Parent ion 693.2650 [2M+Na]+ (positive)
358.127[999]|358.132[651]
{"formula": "C18H17N5O2", "instrument": "Bruker timsTOF Pro 2", "collision_energy": "stepped 20/40/60 eV", "ccs": "271.7"}
